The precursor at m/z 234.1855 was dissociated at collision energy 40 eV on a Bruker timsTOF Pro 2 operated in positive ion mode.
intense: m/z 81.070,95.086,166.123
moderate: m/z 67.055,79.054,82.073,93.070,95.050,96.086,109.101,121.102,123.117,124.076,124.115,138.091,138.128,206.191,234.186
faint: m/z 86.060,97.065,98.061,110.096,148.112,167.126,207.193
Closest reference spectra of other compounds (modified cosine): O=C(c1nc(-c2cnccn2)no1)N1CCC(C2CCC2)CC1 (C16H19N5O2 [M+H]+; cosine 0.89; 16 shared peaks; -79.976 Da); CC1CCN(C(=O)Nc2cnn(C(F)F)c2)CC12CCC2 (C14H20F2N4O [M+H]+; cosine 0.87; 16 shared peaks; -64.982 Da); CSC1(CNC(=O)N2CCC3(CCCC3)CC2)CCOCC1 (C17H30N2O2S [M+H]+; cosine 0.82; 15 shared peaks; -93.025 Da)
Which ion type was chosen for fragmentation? [M+H-H2O]+
Which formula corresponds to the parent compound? C15H25NO2
In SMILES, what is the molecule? CC(O)(C(=O)N1CCC2(CCCC2)CC1)C1CC1
